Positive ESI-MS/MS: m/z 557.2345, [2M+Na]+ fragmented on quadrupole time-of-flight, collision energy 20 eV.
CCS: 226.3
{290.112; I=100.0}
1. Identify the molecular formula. C12H17N3O4
2. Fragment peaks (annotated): 290.112 C12H17N3NaO4+
